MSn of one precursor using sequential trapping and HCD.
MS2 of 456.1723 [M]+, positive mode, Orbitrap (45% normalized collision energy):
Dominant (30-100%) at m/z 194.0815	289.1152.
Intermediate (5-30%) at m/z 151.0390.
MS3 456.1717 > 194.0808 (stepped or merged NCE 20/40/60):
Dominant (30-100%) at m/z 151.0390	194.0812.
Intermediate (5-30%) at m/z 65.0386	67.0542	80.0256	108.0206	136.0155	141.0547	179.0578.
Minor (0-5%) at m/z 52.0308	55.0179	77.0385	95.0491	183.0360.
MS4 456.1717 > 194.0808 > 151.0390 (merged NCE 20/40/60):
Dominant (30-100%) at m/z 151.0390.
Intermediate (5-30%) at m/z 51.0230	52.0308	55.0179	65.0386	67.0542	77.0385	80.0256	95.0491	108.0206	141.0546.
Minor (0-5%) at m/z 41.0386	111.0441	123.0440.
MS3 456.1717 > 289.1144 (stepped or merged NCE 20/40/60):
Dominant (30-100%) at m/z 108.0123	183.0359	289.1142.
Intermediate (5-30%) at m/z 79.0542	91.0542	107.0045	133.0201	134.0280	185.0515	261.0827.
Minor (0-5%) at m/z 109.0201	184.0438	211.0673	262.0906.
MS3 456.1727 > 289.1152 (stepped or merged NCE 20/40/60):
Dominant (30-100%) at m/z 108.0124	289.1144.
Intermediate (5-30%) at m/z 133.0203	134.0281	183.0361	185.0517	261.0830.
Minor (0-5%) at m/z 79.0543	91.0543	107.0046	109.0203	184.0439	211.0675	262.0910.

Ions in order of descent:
C28H27NO3P+ -(C18H15P)-> C10H12NO3+ -(C2H5N)-> C8H7O3+
C28H27NO3P+ -(C8H9NO3)-> C20H18P+
C28H27NO3P+ -(C8H9NO3)-> C20H18P+
Formula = C28H27NO3P+
Smiles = COc1cc(C(=O)NCC[P+](c2ccccc2)(c2ccccc2)c2ccccc2)ccc1O
